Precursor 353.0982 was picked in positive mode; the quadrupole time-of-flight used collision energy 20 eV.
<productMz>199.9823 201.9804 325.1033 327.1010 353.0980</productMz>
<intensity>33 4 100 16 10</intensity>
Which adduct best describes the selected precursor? [M+H]+
State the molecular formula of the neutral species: C15H21BrN4O
Fragment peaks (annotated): 325.1033 C14H22BrN4+, 199.9823 C6H7BrN3+
Top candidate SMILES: O=C1NCCN(c2ncc(Br)cn2)C1CC1CCCCC1
